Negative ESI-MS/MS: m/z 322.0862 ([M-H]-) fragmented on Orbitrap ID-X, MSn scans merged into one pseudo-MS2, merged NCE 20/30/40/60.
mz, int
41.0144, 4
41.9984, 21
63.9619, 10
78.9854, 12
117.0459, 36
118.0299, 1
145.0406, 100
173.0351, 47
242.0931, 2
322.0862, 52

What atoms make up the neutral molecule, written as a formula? C14H17N3O4S. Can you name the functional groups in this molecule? amide; sulfone; benzene ring; pyrrolidine; imidazole. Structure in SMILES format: CS(=O)(=O)C1CCN(C(=O)Cn2c(=O)[nH]c3ccccc32)C1.
